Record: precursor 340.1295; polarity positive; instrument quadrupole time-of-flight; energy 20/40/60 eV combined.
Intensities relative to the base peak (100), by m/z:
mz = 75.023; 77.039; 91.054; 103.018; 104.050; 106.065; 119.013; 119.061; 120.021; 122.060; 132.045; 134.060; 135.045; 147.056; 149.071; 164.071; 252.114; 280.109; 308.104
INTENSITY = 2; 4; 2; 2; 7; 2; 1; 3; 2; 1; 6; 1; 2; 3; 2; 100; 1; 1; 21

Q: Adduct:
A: [M+H]+
Q: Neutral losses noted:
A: CH4O (methanol) to 308.104
Q: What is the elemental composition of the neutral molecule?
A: C18H17N3O4
Q: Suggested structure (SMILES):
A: COC(=O)c1cccc(NCC(=O)N2CC(=O)Nc3ccccc32)c1
